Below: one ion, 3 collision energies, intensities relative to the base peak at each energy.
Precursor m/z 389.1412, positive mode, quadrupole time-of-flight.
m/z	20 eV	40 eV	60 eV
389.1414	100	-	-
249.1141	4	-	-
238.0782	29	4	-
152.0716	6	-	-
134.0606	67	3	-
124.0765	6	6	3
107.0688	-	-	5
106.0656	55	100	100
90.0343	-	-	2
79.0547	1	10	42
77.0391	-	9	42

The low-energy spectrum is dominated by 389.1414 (C22H18FN4O2+), the high-energy spectrum by 106.0656 (C7H8N+).
1. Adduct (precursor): [M+H]+
2. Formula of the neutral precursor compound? C22H17FN4O2
3. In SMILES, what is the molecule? Cc1ccc(-c2nc(-c3cccc(NC(=O)c4ccccc4F)c3)no2)nc1C
